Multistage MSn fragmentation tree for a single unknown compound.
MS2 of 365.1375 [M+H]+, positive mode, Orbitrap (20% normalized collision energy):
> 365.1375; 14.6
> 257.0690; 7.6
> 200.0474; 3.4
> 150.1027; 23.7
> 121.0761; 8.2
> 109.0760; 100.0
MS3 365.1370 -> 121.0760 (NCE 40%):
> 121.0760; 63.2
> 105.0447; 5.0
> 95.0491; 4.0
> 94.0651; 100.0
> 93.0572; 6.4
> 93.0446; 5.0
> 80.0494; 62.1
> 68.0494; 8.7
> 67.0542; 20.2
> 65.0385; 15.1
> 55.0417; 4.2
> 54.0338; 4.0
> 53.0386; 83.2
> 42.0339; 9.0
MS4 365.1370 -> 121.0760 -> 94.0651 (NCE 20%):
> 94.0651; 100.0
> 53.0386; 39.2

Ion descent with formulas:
C17H22ClN4O3+ -(C10H13ClN2O3)-> C7H9N2+ -(CHN)-> C6H8N+
Formula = C17H21ClN4O3
Smiles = C(C(=O)Nc1cc(Cl)c(OC)cc1OC)N1CCc2c(ncn2C)C1
